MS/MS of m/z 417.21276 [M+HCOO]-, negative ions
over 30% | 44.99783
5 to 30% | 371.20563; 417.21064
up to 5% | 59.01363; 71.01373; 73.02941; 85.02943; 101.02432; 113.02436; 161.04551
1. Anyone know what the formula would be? C19H32O7
2. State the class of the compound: Prenol lipids
3. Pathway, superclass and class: Terpenoids / Apocarotenoids
4. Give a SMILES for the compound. CC(=O)C=CC1C(C)CC(OC2OC(CO)C(O)C(O)C2O)CC1(C)C
5. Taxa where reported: Alangium premnifolium
6. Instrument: Orbitrap ID-X, MSn scans merged into one pseudo-MS2
7. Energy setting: NCE 15/20/40/60 merged
